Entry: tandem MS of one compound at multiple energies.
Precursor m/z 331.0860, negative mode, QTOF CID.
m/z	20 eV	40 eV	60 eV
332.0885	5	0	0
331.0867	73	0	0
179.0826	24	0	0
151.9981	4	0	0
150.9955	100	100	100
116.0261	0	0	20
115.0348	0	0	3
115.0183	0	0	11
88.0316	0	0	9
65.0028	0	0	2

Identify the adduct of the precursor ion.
[M-H]-
Main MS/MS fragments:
179.0826 C9H11N2O2-; 150.9955 C8H4ClO-; 115.0183 C8H3O-
Predicted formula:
C17H17ClN2O3
Report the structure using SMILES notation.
O=C1CCC(NC(=O)c2c(Cl)oc3ccccc23)C(C2CC2)N1
Chemical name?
2-chloro-N-[(2S,3R)-2-cyclopropyl-6-oxopiperidin-3-yl]-1-benzofuran-3-carboxamide
